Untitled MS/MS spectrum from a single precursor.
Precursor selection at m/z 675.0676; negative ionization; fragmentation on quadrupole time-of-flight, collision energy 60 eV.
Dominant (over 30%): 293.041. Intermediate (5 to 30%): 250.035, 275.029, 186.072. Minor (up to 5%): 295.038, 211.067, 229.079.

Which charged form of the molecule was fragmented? [2M-H]-
Proposed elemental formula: C14H11FN2O5S
Anyone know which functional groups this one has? carboxylic acid; amide; aniline nitrogen; sulfonamide; benzene ring; aryl fluoride
Structure, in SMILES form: NC(=O)c1ccccc1NS(=O)(=O)c1ccc(C(=O)O)c(F)c1
